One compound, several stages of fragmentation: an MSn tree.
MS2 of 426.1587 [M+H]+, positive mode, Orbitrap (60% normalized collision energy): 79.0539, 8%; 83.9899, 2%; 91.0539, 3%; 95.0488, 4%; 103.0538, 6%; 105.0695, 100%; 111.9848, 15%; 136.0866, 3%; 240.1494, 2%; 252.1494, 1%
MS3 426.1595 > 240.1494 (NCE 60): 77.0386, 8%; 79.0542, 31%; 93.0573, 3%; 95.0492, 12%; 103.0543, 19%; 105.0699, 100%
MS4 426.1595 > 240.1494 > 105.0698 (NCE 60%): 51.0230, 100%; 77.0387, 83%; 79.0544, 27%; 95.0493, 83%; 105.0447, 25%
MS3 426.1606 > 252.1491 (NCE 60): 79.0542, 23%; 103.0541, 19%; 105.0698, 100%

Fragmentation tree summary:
C21H24N5O3S+ -(C6H6N2O3S)-> C15H18N3+ -(C7H9N3)-> C8H9+
FORMULA	C21H23N5O3S
SMILES	n1nc(CC2(C(=O)O)CCN(C(=O)c3cncs3)CC2)cn1CCc1ccccc1
NAME	4-{[1-(2-phenylethyl)-1H-1,2,3-triazol-4-yl]methyl}-1-(1,3-thiazole-5-carbonyl)piperidine-4-carboxylic acid
